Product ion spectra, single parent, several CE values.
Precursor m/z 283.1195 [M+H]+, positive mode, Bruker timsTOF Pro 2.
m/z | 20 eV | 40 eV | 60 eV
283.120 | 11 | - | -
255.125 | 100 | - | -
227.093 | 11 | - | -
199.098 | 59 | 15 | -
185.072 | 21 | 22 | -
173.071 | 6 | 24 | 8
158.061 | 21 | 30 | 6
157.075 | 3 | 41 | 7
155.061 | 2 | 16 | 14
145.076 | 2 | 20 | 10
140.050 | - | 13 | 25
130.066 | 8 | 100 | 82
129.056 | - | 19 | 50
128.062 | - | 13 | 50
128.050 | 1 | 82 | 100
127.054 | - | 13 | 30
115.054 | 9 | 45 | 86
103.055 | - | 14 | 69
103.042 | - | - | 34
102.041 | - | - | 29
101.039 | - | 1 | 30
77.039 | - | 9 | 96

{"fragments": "255.125 C14H15N4O+; 227.093 C12H11N4O+; 185.072 C11H9N2O+; 173.071 C10H9N2O+; 157.075 C10H9N2+; 155.061 C10H7N2+; 145.076 C9H9N2+; 77.039 C6H5+", "formula": "C15H14N4O2", "smiles": "CCc1nc(Cn2nc(-c3ccccc3)ccc2=O)no1"}
